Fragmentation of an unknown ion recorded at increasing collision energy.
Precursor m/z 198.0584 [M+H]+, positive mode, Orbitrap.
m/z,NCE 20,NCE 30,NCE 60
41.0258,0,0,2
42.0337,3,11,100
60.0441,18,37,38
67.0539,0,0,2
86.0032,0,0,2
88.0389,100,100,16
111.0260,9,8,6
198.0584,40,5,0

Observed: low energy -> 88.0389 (C3H6NO2+) base peak; high energy -> 42.0337 (C2H4N+) base peak.
formula	C9H11NO2S
smiles	C(=O)(O)CN1CCc2sccc2C1
